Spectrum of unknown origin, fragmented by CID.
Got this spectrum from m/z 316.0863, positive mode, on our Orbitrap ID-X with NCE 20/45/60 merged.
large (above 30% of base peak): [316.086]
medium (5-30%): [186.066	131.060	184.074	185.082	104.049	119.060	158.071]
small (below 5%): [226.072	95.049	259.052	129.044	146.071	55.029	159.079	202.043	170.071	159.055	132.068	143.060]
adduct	[M+H]+
formula	C14H13N5O2S
smiles	CC(=O)CSc1nnc(-c2cnn(-c3ccccc3)c2N)o1
name	1-{[5-(5-amino-1-phenyl-1H-pyrazol-4-yl)-1,3,4-oxadiazol-2-yl]sulfanyl}acetone
